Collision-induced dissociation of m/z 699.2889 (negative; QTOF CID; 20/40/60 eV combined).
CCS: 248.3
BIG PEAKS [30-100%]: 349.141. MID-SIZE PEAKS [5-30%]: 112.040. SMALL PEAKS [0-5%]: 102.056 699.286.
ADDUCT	[2M-H]-
FORMULA	C17H22N2O6
PRECURSOR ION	C34H43N4O12-
FRAGMENTS	349.141 C17H21N2O6-, 112.040 C5H6NO2-, 102.056 C4H8NO2-
SMILES	COc1cc(OC)cc(N2CC(C(=O)N(C)CCC(=O)O)CC2=O)c1
